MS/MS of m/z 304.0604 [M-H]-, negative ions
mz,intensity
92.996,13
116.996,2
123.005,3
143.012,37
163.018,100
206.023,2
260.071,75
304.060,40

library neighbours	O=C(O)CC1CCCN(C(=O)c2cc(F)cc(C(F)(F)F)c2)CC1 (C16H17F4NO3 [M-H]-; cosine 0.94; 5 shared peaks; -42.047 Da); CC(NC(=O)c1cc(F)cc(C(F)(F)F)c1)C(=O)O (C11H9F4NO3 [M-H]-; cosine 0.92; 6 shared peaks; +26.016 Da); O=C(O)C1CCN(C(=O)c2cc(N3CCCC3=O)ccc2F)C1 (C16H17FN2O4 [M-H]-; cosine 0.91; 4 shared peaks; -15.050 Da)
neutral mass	305.0675
candidate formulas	C13H11F4NO3 (+0.6 ppm), C6H11F4N7OS (-1.7 ppm), C12H16ClNO6 (+3.5 ppm), C19H7N5 (-8.1 ppm); 57 CHNOPSFCl formulas within 10 ppm
formula	C13H11F4NO3
fragments	260.071 C12H10F4NO-; 163.018 C7H3F4-; 143.012 C7H2F3-; 123.005 C7HF2-
smiles	O=C(O)C1CCN(C(=O)c2cc(F)cc(C(F)(F)F)c2)C1
instrument	Bruker timsTOF Pro 2
collision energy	20/40/60 eV combined
ccs	165.2
